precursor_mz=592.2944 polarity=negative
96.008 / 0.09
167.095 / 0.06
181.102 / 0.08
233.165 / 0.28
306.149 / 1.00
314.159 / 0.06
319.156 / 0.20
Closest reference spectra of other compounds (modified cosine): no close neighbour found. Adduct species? [M+Cl]-. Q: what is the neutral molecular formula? C34H43N3O4. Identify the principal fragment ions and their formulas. 181.102 C14H13-, 96.008 C4H2NO2-. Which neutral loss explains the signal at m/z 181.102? C20H30ClN3O4. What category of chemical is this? Organic acids and derivatives > Carboxylic acids and derivatives > Amino acids, peptides, and analogues. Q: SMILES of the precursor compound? CC(C)(C)C(NC(=O)C(CCCc1ccc(-c2ccccc2)c(C)c1)CC(=O)NO)C(=O)NC(C)c1ccccc1. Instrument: Orbitrap ID-X. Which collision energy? NCE 60%.
